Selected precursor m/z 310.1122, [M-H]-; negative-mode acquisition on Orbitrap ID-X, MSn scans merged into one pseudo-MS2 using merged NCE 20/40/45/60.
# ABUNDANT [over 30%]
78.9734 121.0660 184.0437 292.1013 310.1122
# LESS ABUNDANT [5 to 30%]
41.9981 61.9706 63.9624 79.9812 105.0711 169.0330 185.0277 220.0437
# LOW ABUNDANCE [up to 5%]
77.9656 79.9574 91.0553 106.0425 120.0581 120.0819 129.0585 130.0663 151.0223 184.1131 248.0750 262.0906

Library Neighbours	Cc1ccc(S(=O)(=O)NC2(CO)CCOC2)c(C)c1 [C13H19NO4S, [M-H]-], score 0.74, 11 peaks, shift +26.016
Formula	C15H21NO4S
Fragments	292.1013 C15H18NO3S-, 184.0437 C8H10NO2S-, 105.0711 C8H9-, 78.9734 HNO2S-, 63.9624 O2S-
Smiles	c1cc(S(=O)(=O)NC(=O)C2CCOC(C)C2)c(C)cc1C
